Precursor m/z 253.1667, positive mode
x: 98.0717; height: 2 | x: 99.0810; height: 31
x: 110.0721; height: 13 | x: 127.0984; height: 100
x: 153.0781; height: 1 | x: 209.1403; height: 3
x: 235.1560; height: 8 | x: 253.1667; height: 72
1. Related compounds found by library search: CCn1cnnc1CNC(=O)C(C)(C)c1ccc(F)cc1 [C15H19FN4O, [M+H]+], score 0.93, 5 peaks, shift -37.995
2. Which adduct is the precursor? [M+H]+
3. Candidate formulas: C9H21FN4O3 (-1.4 ppm), C12H20N4O2 (+3.2 ppm), C10H25N2O3P (-3.4 ppm), C11H25ClN2O2 (-4.1 ppm); 6 CHNOPSFCl formulas within 10 ppm
4. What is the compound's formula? C12H20N4O2
5. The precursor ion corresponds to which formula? C12H21N4O2+
6. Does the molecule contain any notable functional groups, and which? amide
7. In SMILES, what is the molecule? CCn1ncnc1CNC(=O)C1CCCOC1C
8. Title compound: N-[(1-ethyl-1H-1,2,4-triazol-5-yl)methyl]-2-methyloxane-3-carboxamide
9. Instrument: Bruker timsTOF Pro 2
10. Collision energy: 20 eV
11. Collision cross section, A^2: 158.0
